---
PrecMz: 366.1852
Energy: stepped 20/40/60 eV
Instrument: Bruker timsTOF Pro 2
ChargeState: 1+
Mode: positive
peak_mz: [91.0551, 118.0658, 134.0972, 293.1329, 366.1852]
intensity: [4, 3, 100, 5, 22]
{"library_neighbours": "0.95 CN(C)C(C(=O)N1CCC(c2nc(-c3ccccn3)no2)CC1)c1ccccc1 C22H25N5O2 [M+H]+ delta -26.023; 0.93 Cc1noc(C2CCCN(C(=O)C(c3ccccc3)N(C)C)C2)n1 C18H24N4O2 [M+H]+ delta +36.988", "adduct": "[M+H]+", "candidate_formulas": "C18H27N3O3S (+1.7 ppm), C17H32ClNO3S (-3.3 ppm), C11H21F6N7 (+4.5 ppm), C14H29ClN5O2P (+8.7 ppm); 52 CHNOPSFCl formulas within 10 ppm", "formula": "C18H27N3O3S", "precursor_ion": "C18H28N3O3S+", "fragments": "293.1329 C15H21N2O2S+, 134.0972 C9H12N+, 118.0658 C8H8N+, 91.0551 C7H7+", "diagnostic_ions": "91.0551 = benzyl/tropylium", "smiles": "CN(C)C(C(=O)N1CCCC(N2CCCS2(=O)=O)C1)c1ccccc1"}
